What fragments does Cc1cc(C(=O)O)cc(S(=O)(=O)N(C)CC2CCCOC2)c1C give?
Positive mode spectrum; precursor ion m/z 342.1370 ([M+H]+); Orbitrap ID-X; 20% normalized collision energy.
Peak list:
m/e,Abund,Ion
81.070,223,C6H9+
99.080,87,C6H11O+
127.099,109,C7H13NO+
165.073,103,
240.069,999,C11H14NO3S+
256.064,194,C11H14NO4S+
324.127,450,C16H22NO4S+
342.137,731,C16H24NO5S+
